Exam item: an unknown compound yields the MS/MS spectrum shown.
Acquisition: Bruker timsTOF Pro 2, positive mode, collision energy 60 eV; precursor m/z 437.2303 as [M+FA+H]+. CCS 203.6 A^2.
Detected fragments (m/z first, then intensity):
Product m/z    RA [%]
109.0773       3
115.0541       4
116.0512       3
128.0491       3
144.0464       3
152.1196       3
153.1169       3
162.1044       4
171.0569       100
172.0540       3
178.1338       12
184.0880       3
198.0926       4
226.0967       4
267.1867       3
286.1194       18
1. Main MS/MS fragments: 184.0880 C11H10N3+; 171.0569 C10H7N2O+; 162.1044 C9H12N3+
2. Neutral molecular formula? C22H26N6O
3. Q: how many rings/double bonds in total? 13
4. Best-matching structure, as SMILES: Cc1cc(N2CCN(C(=O)c3c[nH]nc3-c3ccccc3)CC2)nc(C(C)C)n1
